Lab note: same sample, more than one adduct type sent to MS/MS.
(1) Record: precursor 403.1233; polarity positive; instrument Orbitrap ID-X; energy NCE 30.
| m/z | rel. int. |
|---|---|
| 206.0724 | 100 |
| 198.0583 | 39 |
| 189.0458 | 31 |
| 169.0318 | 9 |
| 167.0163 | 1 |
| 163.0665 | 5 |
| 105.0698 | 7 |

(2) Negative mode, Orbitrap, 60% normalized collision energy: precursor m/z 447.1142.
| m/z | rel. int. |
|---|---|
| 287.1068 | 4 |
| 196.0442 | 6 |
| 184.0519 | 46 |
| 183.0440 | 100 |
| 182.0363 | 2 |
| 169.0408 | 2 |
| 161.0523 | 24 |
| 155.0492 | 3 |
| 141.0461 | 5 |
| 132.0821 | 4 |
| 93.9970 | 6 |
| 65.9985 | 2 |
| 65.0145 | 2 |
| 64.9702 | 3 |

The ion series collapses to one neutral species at 402.1160 from 403.1233 as [M+H]+, 402.1160 from 447.1142 as [M+HCOO]-.
Formula: C19H19FN4O3S
Fragments: from the [M+H]+ precursor, 206.0724 C10H9FN3O+; 198.0583 C9H12NO2S+; 189.0458 C10H6FN2O+; 169.0318 C8H9O2S+; 105.0698 C8H9+
Smiles: CNS(=O)(=O)c1cccc(C(C)NC(=O)c2cn[nH]c2-c2ccccc2F)c1
